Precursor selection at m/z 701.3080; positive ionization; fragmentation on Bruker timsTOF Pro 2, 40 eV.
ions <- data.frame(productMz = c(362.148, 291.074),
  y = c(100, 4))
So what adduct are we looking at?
[2M+Na]+
Best-fit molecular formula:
C19H21N3O3
Proposed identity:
N-[2-(pyrrolidine-1-carbonyl)phenyl]-4,5,6,7-tetrahydro-1,2-benzoxazole-3-carboxamide
Inferred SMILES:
c1cccc(NC(=O)c2noc3c2CCCC3)c1C(=O)N1CCCC1
